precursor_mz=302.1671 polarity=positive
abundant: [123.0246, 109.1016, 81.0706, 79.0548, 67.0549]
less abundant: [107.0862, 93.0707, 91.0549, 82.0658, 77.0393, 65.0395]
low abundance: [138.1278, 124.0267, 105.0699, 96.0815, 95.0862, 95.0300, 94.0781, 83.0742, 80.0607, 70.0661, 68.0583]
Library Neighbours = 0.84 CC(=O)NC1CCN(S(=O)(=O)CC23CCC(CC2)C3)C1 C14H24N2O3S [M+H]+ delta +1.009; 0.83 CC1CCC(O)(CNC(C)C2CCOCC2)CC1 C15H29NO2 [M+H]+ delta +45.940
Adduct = [M+H]+
Candidate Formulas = C19H24ClN (+0.3 ppm), C17H20FN3O (+2.6 ppm), C15H25FNO2P (-2.9 ppm), C10H17F2N9 (+7.7 ppm); 20 CHNOPSFCl formulas within 10 ppm
Formula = C17H20FN3O
Groups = secondary amine, benzene ring, aryl fluoride
Smiles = CC(NCc1noc(-c2ccccc2F)n1)C1CC1C1CC1
Instrument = Bruker timsTOF Pro 2
Collision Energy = 40 eV
Ccs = 174.9
